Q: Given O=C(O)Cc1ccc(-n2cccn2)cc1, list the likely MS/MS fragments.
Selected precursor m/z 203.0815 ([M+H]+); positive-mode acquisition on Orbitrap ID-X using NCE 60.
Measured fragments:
79.0539 [25] C6H7+;
89.0382 [21] C7H5+;
90.0461 [28] C7H6+;
95.0488 [25];
103.0539 [38] C8H7+;
117.0571 [10];
128.0618 [55];
130.0649 [100];
145.0646 [11];
155.0602 [9] C10H7N2+;
157.0759 [95] C10H9N2+;
158.0837 [29] C10H10N2+
